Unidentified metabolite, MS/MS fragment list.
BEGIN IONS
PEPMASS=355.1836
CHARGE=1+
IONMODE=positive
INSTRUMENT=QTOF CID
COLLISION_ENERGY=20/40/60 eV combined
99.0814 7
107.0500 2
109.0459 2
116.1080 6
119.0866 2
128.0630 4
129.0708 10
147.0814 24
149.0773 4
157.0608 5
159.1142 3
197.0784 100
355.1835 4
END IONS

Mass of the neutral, [M+H]+ basis: 355.1836 - 1.0073 = 354.1763 Da
The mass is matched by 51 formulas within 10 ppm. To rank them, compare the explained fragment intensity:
C15H25F3N2O4 -0.9 ppm, 100%
C18H24F2N2O3 +2.3 ppm, 100%
C13H22N8O4 -0.2 ppm, 99%
Tie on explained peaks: C18H24F2N2O3 vs C15H25F3N2O4. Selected C18H24F2N2O3 at +2.3 ppm, RDBE 7.
Observed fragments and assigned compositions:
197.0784 C11H11F2O+, loss of C7H14N2O2
159.1142 C7H15N2O2+, loss of C11H10F2O
116.1080 C6H14NO+, loss of C12H11F2NO2
99.0814 C6H11O+, loss of C12H14F2N2O2
Explained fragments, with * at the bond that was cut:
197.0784 *C1CCCc2cc(OC(F)F)ccc21
159.1142 *NC(=O)NCC1CCOCC1
116.1080 *NCC1CCOCC1
99.0814 *CC1CCOCC1
Verdict: O=C(NCC1CCOCC1)NC1CCCc2cc(OC(F)F)ccc21 (formula C18H24F2N2O3).
